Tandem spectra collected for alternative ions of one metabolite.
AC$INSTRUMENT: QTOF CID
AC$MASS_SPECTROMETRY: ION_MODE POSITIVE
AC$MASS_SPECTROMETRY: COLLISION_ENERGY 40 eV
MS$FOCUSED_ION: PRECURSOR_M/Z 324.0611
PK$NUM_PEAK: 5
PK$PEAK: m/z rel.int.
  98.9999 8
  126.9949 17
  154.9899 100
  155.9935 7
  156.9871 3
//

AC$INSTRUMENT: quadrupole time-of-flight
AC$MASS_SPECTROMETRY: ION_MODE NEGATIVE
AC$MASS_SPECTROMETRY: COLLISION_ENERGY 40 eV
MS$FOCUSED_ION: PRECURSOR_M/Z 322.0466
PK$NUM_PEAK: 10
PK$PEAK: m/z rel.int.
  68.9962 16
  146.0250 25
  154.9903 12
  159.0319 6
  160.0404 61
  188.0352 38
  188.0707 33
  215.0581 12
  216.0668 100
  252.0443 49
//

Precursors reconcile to 323.0538 from 324.0611 as [M+H]+, 323.0539 from 322.0466 as [M-H]-.
FORMULA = C13H13ClF3NO3
FRAGMENTS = from the [M-H]- precursor, 252.0443 C12H11ClNO3-, 216.0668 C12H10NO3-, 188.0707 C11H10NO2-, 188.0352 C10H6NO3-, 160.0404 C9H6NO2-
SMILES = c1c(O)ccc(Cl)c1C(=O)N1CCCC(O)(C(F)(F)F)C1
